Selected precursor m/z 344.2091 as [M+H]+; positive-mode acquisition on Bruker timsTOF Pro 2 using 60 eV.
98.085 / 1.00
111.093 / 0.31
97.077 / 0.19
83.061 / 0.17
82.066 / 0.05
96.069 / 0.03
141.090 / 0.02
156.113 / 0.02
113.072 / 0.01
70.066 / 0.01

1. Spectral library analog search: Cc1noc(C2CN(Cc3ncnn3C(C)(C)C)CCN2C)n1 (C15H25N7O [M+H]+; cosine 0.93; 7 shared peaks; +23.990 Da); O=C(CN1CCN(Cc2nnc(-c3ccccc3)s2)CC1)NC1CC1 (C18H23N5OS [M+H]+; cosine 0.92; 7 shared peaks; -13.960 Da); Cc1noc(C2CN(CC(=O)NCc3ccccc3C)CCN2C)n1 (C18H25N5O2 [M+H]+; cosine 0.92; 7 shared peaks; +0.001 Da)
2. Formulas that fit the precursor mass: C18H25N5O2 (+2.9 ppm), C12H27F2N5O4 (-3.8 ppm), C17H29NO6 (+6.8 ppm); 27 CHNOPSFCl formulas within 10 ppm
3. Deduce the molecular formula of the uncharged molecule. C18H25N5O2
4. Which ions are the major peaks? 111.093 C6H11N2+, 98.085 C5H10N2+, 97.077 C5H9N2+, 83.061 C4H7N2+, 82.066 C5H8N+
5. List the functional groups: amide, tertiary amine, benzene ring, piperazine
6. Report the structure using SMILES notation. CC(C)c1ccc(-c2noc(CN3CCN(CC(N)=O)CC3)n2)cc1
